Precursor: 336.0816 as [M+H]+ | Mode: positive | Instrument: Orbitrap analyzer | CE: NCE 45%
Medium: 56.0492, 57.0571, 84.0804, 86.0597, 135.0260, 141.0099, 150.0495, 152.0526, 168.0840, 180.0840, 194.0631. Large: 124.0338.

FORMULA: C17H18ClNO2S
SMILES: O=C(COc1ccc(Cl)cc1)N1CCC(c2ccsc2)CC1
